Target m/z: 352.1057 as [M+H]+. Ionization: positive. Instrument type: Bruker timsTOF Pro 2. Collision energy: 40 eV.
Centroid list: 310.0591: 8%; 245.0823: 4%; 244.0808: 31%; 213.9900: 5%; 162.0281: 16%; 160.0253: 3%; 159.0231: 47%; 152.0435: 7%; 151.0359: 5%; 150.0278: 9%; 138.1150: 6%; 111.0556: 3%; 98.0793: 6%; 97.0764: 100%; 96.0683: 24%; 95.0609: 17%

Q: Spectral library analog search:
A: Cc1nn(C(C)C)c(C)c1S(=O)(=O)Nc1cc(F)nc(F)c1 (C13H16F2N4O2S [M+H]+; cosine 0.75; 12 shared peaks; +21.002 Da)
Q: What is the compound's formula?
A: C12H16F3N5O2S
Q: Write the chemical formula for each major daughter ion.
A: 310.0591 C9H11F3N5O2S+; 213.9900 C4H3F3N3O2S+; 159.0231 C5H7N2O2S+; 152.0435 C4H5F3N3+; 150.0278 C4H3F3N3+; 97.0764 C5H9N2+; 95.0609 C5H7N2+
Q: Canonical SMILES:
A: Cc1nn(C(C)C)c(C)c1S(=O)(=O)Nc1cc(C(F)(F)F)n[nH]1
